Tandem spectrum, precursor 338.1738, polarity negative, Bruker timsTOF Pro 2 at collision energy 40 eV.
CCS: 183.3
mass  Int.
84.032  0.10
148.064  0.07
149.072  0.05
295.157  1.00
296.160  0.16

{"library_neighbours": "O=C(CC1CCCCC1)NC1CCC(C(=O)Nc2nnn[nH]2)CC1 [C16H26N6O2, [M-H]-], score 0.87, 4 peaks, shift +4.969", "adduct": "[M-H]-", "formula": "C17H21N7O", "smiles": "Cc1ccc(Cn2nc(C)c(CCC(=O)Nc3nnn[nH]3)c2C)cc1"}
